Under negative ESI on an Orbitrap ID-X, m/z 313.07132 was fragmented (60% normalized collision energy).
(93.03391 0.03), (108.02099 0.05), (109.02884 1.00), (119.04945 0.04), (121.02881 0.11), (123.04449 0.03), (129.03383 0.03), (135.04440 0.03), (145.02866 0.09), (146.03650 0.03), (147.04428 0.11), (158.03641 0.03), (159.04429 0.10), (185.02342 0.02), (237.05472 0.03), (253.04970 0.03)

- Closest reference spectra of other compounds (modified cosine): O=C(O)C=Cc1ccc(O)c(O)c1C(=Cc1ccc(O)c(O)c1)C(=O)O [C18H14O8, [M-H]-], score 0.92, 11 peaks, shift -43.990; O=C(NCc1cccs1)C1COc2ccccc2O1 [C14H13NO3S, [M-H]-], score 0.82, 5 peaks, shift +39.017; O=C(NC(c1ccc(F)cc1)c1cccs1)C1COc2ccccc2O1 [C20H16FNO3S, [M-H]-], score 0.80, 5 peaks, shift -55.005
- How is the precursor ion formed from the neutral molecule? [M-H]-
- What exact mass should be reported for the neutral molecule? 314.0790
- Molecular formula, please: C17H14O6
- Assign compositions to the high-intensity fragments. 159.04429 C10H7O2-, 147.04428 C9H7O2-, 145.02866 C9H5O2-, 109.02884 C6H5O2-, 108.02099 C6H4O2-
- Compound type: Phenylpropanoids and polyketides > Stilbenes
- Which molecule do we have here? salvianolic acid F
- SMILES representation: O=C(O)C=Cc1ccc(O)c(O)c1C=Cc1ccc(O)c(O)c1
- Occurs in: Salvia miltiorrhiza
